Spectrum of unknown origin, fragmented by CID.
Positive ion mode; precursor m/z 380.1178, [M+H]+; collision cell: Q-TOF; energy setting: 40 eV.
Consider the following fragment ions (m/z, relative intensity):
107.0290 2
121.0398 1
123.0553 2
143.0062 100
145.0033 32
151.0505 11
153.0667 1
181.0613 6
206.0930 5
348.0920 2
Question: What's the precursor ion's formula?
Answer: C18H20ClFN3O3+
Question: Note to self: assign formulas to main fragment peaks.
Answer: 206.0930 C10H12N3O2+, 181.0613 C8H9N2O3+, 151.0505 C7H7N2O2+, 143.0062 C7H5ClF+
Question: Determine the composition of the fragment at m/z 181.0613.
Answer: C8H9N2O3+
Question: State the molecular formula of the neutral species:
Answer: C18H19ClFN3O3
Question: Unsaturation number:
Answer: 10
Question: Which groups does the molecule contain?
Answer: amide, methoxy, benzene ring, aryl fluoride, aryl chloride
Question: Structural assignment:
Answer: COCCn1nc(C(=O)N(Cc2c(F)cccc2Cl)C2CC2)ccc1=O
